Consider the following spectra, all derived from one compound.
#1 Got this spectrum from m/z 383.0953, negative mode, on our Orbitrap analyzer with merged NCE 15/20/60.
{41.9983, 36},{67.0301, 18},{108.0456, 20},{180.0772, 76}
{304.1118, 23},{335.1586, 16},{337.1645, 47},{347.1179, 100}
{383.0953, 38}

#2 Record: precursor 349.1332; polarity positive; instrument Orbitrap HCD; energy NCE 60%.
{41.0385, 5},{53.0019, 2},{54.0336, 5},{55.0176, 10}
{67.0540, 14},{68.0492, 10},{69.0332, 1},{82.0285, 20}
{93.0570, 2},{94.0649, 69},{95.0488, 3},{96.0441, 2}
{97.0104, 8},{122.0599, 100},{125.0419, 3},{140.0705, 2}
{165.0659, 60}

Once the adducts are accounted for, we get 348.1259 from 383.0953 as [M+Cl]-, 348.1259 from 349.1332 as [M+H]+.
{"formula": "C16H20N4O3S", "fragments": "from the [M+Cl]- precursor, 347.1179 C16H19N4O3S-; 180.0772 C8H10N3O2-; 67.0301 C3H3N2-; 41.9983 CNO-", "smiles": "CC(Cc1ccsc1)NC(=O)NCc1cn(C2CC2)c(=O)[nH]c1=O"}
